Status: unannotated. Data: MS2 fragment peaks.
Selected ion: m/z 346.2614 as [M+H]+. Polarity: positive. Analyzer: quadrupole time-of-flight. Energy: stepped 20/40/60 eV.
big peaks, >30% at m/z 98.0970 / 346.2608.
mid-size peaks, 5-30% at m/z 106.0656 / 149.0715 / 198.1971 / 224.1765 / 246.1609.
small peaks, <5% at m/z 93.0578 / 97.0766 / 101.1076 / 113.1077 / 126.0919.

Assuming [M+H]+, what neutral mass results? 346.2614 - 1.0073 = 345.2541 Da.
Within 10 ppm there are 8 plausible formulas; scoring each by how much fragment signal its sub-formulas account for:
C16H32FN5O2 +0.3 ppm, 81%
C17H36N3O2P -1.1 ppm, 81%
C18H36ClN3O -1.6 ppm, 70%
C19H31N5O +3.7 ppm, 100%
C16H35N5OS -6.1 ppm, 81%
Scoring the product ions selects C19H31N5O (mass error +3.7 ppm, RDBE 7).
MS2 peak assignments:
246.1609 C14H20N3O+, loss of C5H12N2
224.1765 C12H22N3O+, loss of C7H10N2
198.1971 C11H24N3+, loss of C8H8N2O
106.0656 C7H8N+, loss of C12H24N4O
98.0970 C6H12N+, loss of C13H20N4O
Structure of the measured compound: 4-[(4-methylpiperazin-1-yl)methyl]-N-[2-(pyridin-3-yl)ethyl]piperidine-1-carboxamide, C19H31N5O, CN1CCN(CC2CCN(C(=O)NCCc3cccnc3)CC2)CC1.
